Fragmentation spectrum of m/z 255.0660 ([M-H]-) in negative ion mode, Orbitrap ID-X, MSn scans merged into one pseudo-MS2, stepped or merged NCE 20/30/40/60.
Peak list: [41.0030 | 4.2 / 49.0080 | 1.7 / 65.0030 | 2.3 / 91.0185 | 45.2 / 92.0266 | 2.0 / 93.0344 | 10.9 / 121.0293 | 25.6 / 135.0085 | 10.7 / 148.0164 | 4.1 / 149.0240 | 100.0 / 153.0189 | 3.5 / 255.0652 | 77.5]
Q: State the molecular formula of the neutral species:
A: C15H12O4
Q: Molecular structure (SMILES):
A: O=C1c2ccc(O)cc2OCC1c1ccc(O)cc1
Q: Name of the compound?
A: dihydrodaidzein
Q: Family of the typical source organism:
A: Fabaceae
